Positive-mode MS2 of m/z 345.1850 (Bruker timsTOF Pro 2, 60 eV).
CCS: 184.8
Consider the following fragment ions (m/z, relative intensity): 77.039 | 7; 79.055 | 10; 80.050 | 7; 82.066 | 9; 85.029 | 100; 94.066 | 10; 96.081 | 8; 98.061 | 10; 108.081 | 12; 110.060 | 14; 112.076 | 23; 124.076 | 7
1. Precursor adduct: [M+H]+
2. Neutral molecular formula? C16H28N2O4S
3. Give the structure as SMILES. CCN=S1(=O)CCC2(CC1)CN(C(=O)C1CC1OCC)CCO2
